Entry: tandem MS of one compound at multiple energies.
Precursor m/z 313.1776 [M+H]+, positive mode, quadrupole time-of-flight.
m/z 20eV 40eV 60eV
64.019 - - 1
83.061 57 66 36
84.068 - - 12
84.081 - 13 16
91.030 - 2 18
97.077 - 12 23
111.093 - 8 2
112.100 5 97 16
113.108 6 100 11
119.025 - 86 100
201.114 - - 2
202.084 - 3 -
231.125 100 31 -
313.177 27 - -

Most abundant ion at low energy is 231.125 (C12H15N4O+); at high energy it is 119.025 (C6H3N2O+).
Assigned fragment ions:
231.125 C12H15N4O+, 119.025 C6H3N2O+, 113.108 C6H13N2+, 112.100 C6H12N2+, 97.077 C5H9N2+, 91.030 C5H3N2+, 84.081 C5H10N+, 84.068 C4H8N2+
Assigned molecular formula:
C16H20N6O
Which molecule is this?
4-[4-ethyl-3-(1-methyl-1H-imidazol-2-yl)piperazine-1-carbonyl]-1H-pyrrole-2-carbonitrile
What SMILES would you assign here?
CCN1CCN(C(=O)c2c[nH]c(C#N)c2)CC1c1nccn1C
